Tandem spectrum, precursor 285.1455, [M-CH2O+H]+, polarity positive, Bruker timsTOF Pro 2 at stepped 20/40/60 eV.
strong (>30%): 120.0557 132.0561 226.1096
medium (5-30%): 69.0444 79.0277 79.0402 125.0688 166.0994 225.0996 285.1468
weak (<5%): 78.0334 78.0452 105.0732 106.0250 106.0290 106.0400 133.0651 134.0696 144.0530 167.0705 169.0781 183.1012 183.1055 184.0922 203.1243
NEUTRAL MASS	314.1491
PRECURSOR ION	C14H17N6O+
FRAGMENTS	166.0994 C8H12N3O+; 132.0561 C7H6N3+; 120.0557 C6H6N3+
FORMULA	C15H18N6O2
RDBE	10
GROUPS	methoxy; tertiary amine; pyrrolidine; imidazole; pyrimidine
SMILES	COC1CC(c2nc(C)no2)N(Cc2cnc3ncccn23)C1
